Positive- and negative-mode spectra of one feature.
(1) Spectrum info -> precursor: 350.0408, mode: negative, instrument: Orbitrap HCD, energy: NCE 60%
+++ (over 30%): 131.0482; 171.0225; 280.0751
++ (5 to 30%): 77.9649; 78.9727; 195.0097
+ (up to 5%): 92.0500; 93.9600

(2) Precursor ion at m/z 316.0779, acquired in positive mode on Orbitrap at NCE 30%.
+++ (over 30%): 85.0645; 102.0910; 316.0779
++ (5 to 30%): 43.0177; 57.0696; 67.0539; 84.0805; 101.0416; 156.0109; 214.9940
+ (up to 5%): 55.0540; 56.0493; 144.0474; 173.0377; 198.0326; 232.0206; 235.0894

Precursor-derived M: 315.0714 from 350.0408 as [M+Cl]-; 315.0706 from 316.0779 as [M+H]+.
- Based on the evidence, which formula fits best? C12H17N3O3S2
- Give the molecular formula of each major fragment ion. from the [M+H]+ precursor, 214.9940 C7H7N2O2S2+, 102.0910 C5H12NO+, 85.0645 C5H9O+, 84.0805 C5H10N+, 67.0539 C5H7+
- Any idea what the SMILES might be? NS(=O)(=O)c1ccc(NC(=S)NCC2CCCO2)cc1
